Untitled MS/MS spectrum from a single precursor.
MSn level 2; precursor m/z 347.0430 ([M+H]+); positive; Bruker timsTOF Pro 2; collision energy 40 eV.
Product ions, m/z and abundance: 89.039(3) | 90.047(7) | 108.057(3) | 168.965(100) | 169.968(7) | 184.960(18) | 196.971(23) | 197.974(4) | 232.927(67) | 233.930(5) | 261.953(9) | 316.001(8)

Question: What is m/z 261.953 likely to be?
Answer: C8H9BrNO2S+
Question: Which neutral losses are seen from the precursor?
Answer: CH5N (methylamine) to 316.001
Question: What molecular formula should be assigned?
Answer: C13H19BrN2O2S
Question: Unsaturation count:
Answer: 5
Question: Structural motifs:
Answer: secondary amine, sulfonamide, benzene ring, piperidine, aryl bromide
Question: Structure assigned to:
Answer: 1-(2-bromo-4-methylbenzenesulfonyl)-N-methylpiperidin-3-amine
Question: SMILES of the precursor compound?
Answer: CNC1CCCN(S(=O)(=O)c2ccc(C)cc2Br)C1
